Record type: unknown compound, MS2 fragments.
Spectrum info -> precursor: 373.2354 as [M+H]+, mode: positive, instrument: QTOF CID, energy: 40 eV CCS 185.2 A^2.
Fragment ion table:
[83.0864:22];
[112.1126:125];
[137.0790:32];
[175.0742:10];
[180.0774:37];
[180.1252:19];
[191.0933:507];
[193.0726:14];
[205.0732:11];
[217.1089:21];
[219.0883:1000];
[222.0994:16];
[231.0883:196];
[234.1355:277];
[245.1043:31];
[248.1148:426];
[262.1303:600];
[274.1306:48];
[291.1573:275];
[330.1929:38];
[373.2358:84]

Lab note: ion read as [M+H]+, so M = 373.2354 - 1.0073 = 372.2281 Da.
Of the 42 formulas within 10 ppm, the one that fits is C19H28N6O2 (+2.0 ppm, RDBE 9).
So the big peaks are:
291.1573 C13H19N6O2+, loss of C6H10
274.1306 C13H16N5O2+, loss of C6H13N
262.1303 C12H16N5O2+, loss of C7H13N
248.1148 C11H14N5O2+, loss of C8H15N
234.1355 C11H16N5O+, loss of C8H13NO
231.0883 C11H11N4O2+, loss of C8H18N2
219.0883 C10H11N4O2+, loss of C9H18N2
191.0933 C9H11N4O+, loss of C10H18N2O
112.1126 C7H14N+, loss of C12H15N5O2
Substructure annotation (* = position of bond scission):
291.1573 *N1CC(C(=O)Nc2cnc(N3CCNCC3)nc2)CC1=O
274.1306 *CC(CC(*)=O)C(=O)Nc1cnc(N2CCNCC2)nc1
262.1303 *C(=O)CC(*)C(=O)Nc1cnc(N2CCNCC2)nc1
112.1126 *CN(*)C1CCCCC1
The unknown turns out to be 1-cyclohexyl-5-oxo-N-[2-(piperazin-1-yl)pyrimidin-5-yl]pyrrolidine-3-carboxamide; its formula is C19H28N6O2 and its SMILES is O=C(Nc1cnc(N2CCNCC2)nc1)C1CC(=O)N(C2CCCCC2)C1.
